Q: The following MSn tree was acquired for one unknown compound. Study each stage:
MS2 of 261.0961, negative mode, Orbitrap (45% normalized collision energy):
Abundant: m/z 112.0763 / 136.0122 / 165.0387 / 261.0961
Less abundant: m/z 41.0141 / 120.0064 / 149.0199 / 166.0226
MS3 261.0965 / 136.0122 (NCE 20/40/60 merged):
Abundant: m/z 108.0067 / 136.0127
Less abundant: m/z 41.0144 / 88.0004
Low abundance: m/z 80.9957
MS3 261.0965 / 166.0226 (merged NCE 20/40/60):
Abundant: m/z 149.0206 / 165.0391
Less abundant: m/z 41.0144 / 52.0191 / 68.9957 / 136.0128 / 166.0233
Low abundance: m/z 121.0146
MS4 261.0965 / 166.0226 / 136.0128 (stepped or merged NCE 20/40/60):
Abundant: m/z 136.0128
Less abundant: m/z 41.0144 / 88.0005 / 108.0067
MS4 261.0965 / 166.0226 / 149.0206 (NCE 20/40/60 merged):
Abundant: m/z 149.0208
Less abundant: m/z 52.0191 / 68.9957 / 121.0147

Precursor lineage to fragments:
C10H12F3N4O-, minus C7H11NO gives C3HF3N3-
{"adduct": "[M-H]-", "formula": "C10H13F3N4O", "smiles": "O=C(NCc1nc(C(F)(F)F)n[nH]1)C1CCCC1"}
